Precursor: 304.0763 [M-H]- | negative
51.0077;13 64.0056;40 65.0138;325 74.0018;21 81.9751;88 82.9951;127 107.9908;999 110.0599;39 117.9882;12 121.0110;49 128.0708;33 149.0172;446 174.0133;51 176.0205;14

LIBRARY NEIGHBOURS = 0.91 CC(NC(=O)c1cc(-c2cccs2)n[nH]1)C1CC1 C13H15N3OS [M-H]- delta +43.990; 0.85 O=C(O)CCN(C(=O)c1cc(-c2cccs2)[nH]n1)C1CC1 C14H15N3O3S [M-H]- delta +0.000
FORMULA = C14H15N3O3S
SMILES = O=C(O)C1CCCN(C(=O)c2cc(-c3cccs3)[nH]n2)C1
INSTRUMENT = Bruker timsTOF Pro 2
COLLISION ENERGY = 60 eV
CCS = 182.7
